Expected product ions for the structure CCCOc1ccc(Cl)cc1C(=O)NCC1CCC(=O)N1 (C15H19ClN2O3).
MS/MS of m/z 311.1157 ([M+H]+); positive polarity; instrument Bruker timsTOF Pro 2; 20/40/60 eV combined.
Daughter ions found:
MAJOR (30-100%): [197.037 [C10H10ClO2+]; 154.990 [C7H4ClO2+]; 141.011 [C7H6ClO+]; 99.000 [C5H4Cl+]]
MODERATE (5-30%): [126.995 [C6H4ClO+]]
CCS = 178.0
